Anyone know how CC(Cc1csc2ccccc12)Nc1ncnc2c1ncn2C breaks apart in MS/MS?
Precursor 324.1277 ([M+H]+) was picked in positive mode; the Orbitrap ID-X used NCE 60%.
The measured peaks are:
-----
(44.0496,9)
(108.0555,5)
(133.0510,7)
(134.0185,10)
(135.0261,3)
(135.0665,8)
(141.0696,4)
(142.0777,22)
(147.0263,80)
(149.0822,14)
(150.0774,46)
(160.0340,5)
(175.0577,25)
(176.0931,100)
-----
